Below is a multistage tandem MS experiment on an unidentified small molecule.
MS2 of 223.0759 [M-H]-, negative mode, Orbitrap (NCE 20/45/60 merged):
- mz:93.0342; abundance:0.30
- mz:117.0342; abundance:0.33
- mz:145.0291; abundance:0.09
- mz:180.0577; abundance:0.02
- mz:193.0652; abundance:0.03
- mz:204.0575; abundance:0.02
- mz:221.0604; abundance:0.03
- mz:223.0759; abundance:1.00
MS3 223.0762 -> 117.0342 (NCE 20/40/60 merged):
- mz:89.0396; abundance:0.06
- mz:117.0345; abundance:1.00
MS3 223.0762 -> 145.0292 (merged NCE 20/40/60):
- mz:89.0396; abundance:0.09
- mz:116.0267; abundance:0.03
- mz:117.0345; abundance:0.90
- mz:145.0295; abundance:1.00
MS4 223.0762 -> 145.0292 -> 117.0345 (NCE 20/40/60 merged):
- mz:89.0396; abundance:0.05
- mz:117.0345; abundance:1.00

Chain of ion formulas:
C15H11O2- -(C7H6O)-> C8H5O-
C15H11O2- -(C6H6)-> C9H5O2- -(CO)-> C8H5O-
{"formula": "C15H12O2", "smiles": "O=C(C=Cc1ccc(O)cc1)c1ccccc1", "name": "4-Hydroxychalcone"}
